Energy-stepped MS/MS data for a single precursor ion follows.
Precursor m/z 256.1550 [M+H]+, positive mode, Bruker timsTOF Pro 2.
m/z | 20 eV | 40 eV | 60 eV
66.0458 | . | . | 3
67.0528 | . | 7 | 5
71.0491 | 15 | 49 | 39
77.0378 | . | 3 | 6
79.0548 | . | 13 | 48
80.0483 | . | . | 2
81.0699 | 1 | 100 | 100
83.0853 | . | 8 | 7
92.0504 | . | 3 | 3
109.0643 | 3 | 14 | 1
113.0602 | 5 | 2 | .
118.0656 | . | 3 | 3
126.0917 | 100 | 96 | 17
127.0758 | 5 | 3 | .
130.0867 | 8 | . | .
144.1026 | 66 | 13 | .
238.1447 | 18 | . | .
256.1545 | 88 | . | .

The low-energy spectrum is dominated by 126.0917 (C7H12NO+), the high-energy spectrum by 81.0699 (C6H9+).
Question: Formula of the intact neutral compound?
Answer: C13H21NO4
Question: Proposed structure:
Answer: O=C(CC1CCCO1)NC1CCC(C(=O)O)CC1
Question: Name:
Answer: 4-{2-[(2R)-oxolan-2-yl]acetamido}cyclohexane-1-carboxylic acid
